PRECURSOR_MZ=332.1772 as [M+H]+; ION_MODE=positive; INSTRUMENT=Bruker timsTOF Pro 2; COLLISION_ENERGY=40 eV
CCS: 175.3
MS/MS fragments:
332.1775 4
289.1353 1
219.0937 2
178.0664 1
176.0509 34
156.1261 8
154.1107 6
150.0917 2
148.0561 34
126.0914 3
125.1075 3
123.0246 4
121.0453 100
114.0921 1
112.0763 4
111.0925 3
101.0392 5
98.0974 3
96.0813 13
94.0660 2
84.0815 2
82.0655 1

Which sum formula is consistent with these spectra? C18H22FN3O2
Compound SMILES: CN1CCC2OCCN(Cc3coc(-c4ccc(F)cc4)n3)C2C1
